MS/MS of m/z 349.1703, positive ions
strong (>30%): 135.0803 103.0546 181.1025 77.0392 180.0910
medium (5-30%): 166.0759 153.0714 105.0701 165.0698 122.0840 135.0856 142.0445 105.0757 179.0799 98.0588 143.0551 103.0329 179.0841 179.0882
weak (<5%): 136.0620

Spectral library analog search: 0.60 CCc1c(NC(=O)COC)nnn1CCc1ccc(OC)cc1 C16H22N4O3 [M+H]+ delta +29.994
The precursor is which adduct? [M+H]+
Neutral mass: 348.1620
Based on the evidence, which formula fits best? C17H24N4O2S
Determine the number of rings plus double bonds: 8
Structure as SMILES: COCc1nsc(N2CCN(C(C)c3cccc(OC)c3)CC2)n1
Instrument: Bruker timsTOF Pro 2
Collision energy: 40 eV
Collision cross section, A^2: 186.9
